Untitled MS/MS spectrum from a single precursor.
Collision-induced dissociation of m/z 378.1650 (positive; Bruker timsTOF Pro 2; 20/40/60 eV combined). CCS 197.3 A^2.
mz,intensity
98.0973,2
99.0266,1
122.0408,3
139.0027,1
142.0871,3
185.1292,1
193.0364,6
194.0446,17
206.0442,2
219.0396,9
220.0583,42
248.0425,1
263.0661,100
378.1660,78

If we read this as [M+H]+, the neutral should be 378.1650 - 1.0073 = 377.1577 Da.
formula_candidates=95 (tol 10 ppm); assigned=C19H24FN3O2S; error=+1.1 ppm; rdbe=9
The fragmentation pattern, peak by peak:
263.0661 C13H12FN2OS+, loss of C6H13NO
220.0583 C12H11FNS+, loss of C7H14N2O2
219.0396 C11H8FN2S+, loss of C8H17NO2
194.0446 C10H9FNS+, loss of C9H16N2O2
193.0364 C10H8FNS+, loss of C9H17N2O2
Substructure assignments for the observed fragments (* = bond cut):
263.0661 *C(=O)NC(C)c1sc(-c2ccc(F)cc2)nc1C
220.0583 *C(C)c1sc(-c2ccc(F)cc2)nc1C
194.0446 *c1sc(-c2ccc(F)cc2)nc1C
193.0364 *c1sc(-c2ccc(F)cc2)nc1C
Result: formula C19H24FN3O2S, SMILES Cc1nc(-c2ccc(F)cc2)sc1C(C)NC(=O)N1CCC(C)(O)CC1
